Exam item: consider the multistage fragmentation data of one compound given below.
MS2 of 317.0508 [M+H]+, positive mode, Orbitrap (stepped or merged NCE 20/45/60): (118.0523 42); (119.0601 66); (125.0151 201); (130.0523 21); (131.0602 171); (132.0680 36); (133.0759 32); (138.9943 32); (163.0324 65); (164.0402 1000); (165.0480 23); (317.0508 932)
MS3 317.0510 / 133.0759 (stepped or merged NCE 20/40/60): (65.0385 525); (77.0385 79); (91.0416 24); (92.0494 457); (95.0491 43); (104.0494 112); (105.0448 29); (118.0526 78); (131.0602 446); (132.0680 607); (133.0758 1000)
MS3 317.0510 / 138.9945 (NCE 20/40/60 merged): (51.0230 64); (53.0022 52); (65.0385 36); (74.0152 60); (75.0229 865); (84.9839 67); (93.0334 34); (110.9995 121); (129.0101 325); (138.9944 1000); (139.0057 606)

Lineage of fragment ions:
C16H14ClN2OS+, minus C8H5ClOS gives C8H9N2+
C16H14ClN2OS+, minus C9H10N2S gives C7H4ClO+
FORMULA: C16H13ClN2OS
SMILES: Cn1c(SCC(=O)c2ccc(Cl)cc2)nc2ccccc21
